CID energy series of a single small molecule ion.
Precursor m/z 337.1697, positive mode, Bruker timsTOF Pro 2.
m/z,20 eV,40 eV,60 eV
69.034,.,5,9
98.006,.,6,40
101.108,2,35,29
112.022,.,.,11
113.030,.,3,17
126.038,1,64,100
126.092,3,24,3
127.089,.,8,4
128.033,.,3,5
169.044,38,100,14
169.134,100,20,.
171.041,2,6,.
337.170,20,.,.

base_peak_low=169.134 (C9H17N2O+); base_peak_high=126.038 (C6H8NS+)
Precursor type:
[M+H]+
Peak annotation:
169.134 C9H17N2O+, 169.044 C7H9N2OS+, 126.092 C7H12NO+, 126.038 C6H8NS+, 113.030 C5H7NS+, 112.022 C5H6NS+, 101.108 C5H13N2+, 98.006 C4H4NS+
Determine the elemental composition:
C16H24N4O2S
Structural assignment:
O=C(C1CC1)N1CCCN(C(=O)NCC(C)c2nccs2)CC1
